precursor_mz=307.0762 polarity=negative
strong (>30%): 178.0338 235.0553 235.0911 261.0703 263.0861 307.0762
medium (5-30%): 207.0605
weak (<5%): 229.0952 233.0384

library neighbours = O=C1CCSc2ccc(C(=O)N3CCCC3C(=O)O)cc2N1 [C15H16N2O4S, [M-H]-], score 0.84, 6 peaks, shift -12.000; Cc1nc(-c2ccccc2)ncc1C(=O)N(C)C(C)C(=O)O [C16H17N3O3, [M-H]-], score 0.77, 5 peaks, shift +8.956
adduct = [M-H]-
formula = C14H16N2O4S
precursor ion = C14H15N2O4S-
fragments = 263.0861 C13H15N2O2S-, 261.0703 C13H13N2O2S-, 235.0911 C12H15N2OS-, 235.0553 C11H11N2O2S-, 233.0384 C11H9N2O2S-, 207.0605 C10H11N2OS-, 178.0338 C9H8NOS-
smiles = CC(C(=O)O)N(C)C(=O)c1ccc2c(c1)NC(=O)CCS2
instrument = Bruker timsTOF Pro 2
collision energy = 20 eV
ccs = 175.6
